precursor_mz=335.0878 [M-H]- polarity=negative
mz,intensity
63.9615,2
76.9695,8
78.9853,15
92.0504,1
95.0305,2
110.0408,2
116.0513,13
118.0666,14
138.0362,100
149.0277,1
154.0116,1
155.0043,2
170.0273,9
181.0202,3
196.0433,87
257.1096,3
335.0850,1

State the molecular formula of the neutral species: C16H17FN2O3S
For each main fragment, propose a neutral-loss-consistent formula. 196.0433 C9H10NO2S-, 170.0273 C7H8NO2S-, 138.0362 C7H5FNO-, 118.0666 C8H8N-, 78.9853 CH3O2S-
Report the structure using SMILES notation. CC(NC(=O)c1ccc(F)cc1)c1ccccc1NS(C)(=O)=O
Instrument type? Bruker timsTOF Pro 2
Which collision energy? 40 eV
Collision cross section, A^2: 174.2
